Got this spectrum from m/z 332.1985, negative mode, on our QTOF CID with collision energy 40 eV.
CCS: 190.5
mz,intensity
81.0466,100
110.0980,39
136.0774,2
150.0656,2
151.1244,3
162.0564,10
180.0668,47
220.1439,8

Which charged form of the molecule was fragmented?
[M-H]-
What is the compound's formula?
C18H27N3O3
Product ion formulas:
180.0668 C9H10NO3-; 110.0980 C7H12N-; 81.0466 C4H5N2-
Structural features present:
carboxylic acid; amide; pyrazole
Canonical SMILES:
CCC(CC)n1nc(C)cc1C(=O)NC1CC2CC(C(=O)O)CC21
What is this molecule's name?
6-[3-methyl-1-(pentan-3-yl)-1H-pyrazole-5-amido]bicyclo[3.2.0]heptane-3-carboxylic acid
